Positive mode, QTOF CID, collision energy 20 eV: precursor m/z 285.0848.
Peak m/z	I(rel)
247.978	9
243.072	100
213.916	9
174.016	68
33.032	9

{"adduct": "[M+H-H2O]+", "candidate_formulas": "C8H19N2O8P (+0.6 ppm), C13H13F3N2O3 (+0.9 ppm), C11H18N4O2S2 (+3.2 ppm), C12H18ClF3O3 (-5.2 ppm), C13H16F2N2O2S (-6.5 ppm); 51 CHNOPSFCl formulas within 10 ppm", "formula": "C13H13F3N2O3", "smiles": "O=C(O)CC1CCCN1C(=O)c1ncccc1C(F)(F)F"}
